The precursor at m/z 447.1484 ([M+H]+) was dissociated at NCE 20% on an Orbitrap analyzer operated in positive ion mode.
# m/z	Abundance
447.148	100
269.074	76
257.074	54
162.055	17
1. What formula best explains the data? C24H22N4O3S
2. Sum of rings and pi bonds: 16
3. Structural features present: amide, lactam, benzene ring, pyridine
4. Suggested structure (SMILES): c1cc2c(cc1CNC(=O)c1ccc(NC(C)=O)cc1)Sc1ncccc1C(=O)N2CC
5. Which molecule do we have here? 4-ACETAMIDO-N-[(6-ETHYL-5-OXO-5,6-DIHYDROPYRIDO[2,3-B][1,5]BENZOTHIAZEPIN-9-YL)METHYL]BENZAMIDE
